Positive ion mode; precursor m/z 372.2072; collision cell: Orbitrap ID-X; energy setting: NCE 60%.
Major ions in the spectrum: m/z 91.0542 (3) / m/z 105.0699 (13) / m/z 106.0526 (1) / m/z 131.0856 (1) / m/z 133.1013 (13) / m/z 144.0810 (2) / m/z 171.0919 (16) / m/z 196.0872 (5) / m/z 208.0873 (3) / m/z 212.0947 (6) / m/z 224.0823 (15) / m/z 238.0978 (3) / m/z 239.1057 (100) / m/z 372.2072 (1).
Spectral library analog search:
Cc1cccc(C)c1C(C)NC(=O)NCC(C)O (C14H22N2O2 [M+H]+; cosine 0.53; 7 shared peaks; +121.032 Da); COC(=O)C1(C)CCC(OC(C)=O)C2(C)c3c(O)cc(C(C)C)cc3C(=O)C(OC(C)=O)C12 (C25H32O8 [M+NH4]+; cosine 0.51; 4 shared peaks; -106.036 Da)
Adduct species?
[M+H]+
Candidate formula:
C24H25N3O
Precursor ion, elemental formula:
C24H26N3O+
Peak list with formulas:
239.1057 C14H13N3O+, 224.0823 C13H10N3O+, 196.0872 C12H10N3+, 133.1013 C10H13+, 105.0699 C8H9+
Name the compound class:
Benzimidazoles / Phenylbenzimidazoles
Substructures:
methoxy, aniline nitrogen, benzene ring, imidazole
Translate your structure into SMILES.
COc1ccc(-n2cnc3cc(NCc4ccc(C(C)C)cc4)ccc32)cc1
